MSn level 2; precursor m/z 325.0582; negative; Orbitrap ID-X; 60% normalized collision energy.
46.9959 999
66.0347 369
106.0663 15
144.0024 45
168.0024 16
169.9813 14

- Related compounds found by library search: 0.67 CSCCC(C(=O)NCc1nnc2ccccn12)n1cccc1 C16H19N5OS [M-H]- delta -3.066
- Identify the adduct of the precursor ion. [M-H]-
- Mass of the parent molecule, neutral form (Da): 326.0656
- Candidate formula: C15H16ClFN2OS
- Which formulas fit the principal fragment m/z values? 144.0024 C6H4ClFN-, 66.0347 C4H4N-, 46.9959 CH3S-
- Functional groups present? amide; thioether; benzene ring; aryl fluoride; aryl chloride
- Top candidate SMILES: CSCCC(C(=O)Nc1ccc(F)c(Cl)c1)n1cccc1
- Name: N-(3-chloro-4-fluorophenyl)-4-(methylsulfanyl)-2-(1H-pyrrol-1-yl)butanamide
